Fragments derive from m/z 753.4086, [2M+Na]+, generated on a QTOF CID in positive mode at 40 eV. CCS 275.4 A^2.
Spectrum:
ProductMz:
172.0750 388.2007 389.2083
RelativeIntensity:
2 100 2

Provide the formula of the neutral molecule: C22H27N3O2
Peak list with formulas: 388.2007 C22H27N3NaO2+
Give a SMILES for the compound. CC(NC(=O)NC1c2ccccc2CC1O)c1cccc(N2CCCC2)c1
